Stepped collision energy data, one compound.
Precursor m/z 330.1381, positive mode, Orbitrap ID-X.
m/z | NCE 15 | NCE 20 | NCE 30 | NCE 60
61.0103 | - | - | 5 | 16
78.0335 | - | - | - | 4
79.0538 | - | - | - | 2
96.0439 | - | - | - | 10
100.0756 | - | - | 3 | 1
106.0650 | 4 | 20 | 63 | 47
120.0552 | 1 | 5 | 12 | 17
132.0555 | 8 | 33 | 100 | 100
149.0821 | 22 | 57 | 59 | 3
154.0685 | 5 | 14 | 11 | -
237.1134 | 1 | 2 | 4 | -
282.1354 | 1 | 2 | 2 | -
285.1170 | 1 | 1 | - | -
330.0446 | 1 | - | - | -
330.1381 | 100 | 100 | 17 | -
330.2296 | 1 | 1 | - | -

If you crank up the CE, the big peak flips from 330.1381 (C16H20N5OS+) to 132.0555 (C7H6N3+).
adduct	[M+H]+
fragments	154.0685 C8H12NS+, 149.0821 C7H9N4+, 132.0555 C7H6N3+, 120.0552 C6H6N3+, 106.0650 C7H8N+, 61.0103 C2H5S+
formula	C16H19N5OS
smiles	n1(C(CCSC)C(=O)NCc2nnc3ccccn23)cccc1
